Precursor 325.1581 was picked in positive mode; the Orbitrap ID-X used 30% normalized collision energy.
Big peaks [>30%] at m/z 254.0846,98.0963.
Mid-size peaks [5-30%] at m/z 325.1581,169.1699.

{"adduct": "[M+H]+", "formula": "C16H24N2O3S", "fragments": "254.0846 C12H16NO3S+, 169.1699 C10H21N2+, 98.0963 C6H12N+", "smiles": "O=S(=O)(c1ccccc1O)N1CCC(CN2CCCC2)CC1"}
